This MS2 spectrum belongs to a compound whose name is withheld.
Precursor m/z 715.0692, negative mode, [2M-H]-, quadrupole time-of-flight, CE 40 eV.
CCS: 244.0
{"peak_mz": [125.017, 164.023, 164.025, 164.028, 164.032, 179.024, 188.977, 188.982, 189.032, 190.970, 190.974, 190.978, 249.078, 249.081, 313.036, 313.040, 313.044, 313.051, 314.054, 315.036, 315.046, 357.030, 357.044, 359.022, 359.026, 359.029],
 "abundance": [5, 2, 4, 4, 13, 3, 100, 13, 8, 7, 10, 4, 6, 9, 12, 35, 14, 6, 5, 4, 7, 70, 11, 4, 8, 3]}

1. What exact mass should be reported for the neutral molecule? 358.0390
2. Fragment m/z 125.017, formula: C7H6Cl-
3. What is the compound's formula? C14H15ClN2O5S
4. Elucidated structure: Cc1cc(CN(C)S(=O)(=O)c2cc(Cl)cc(C(=O)O)c2C)no1
